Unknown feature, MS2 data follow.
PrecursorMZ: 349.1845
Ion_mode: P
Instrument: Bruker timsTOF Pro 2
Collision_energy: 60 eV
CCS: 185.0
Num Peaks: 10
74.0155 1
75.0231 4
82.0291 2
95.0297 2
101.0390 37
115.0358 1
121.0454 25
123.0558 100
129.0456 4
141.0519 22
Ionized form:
[M+H]+
Formula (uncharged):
C18H22F2N4O
Best-matching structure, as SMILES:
Cc1c(C(=O)N2CCN(C(C)c3ccc(F)cc3F)CC2)cnn1C
